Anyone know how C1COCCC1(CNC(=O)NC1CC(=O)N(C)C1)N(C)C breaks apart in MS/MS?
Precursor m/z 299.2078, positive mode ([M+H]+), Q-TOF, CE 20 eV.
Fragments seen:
97.0648	7	C6H9O+
98.0600	27	C5H8NO+
114.0917	6	C6H12NO+
115.0869	4	C5H11N2O+
127.0873	7	C6H11N2O+
142.1226	3	C8H16NO+
157.0977	63	C7H13N2O2+
159.1494	15	C8H19N2O+
224.1400	4	C11H18N3O2+
254.1501	36	C12H20N3O3+
299.2081	100	C14H27N4O3+
